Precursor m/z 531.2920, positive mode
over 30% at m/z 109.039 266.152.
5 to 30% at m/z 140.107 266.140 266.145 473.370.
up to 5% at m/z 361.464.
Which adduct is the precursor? [2M+H]+. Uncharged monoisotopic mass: 265.1426. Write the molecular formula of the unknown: C13H19N3O3. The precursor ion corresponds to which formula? C26H39N6O6+. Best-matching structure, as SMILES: Cc1[nH]ncc1C(=O)N1CCCC(CCC(=O)O)C1. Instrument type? Bruker timsTOF Pro 2. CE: stepped 20/40/60 eV. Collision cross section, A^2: 210.5.
